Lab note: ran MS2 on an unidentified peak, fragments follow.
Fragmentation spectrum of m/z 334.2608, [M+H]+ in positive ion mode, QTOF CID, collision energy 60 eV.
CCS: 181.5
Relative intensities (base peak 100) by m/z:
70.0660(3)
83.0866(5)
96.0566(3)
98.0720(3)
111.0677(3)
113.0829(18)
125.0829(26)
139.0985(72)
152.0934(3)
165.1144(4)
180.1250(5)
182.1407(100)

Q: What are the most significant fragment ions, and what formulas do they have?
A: 182.1407 C8H16N5+; 180.1250 C8H14N5+; 165.1144 C8H13N4+; 139.0985 C6H11N4+; 125.0829 C5H9N4+; 113.0829 C4H9N4+; 96.0566 C4H6N3+; 83.0866 C6H11+
Q: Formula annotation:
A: C18H31N5O
Q: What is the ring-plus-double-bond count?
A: 6
Q: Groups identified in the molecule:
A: amide; aniline nitrogen; piperazine
Q: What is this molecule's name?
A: 1-(4,5-dimethyl-4H-1,2,4-triazol-3-yl)-4-(3,3,5-trimethylcyclohexanecarbonyl)piperazine
Q: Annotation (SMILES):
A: Cc1nnc(N2CCN(C(=O)C3CC(C)CC(C)(C)C3)CC2)n1C
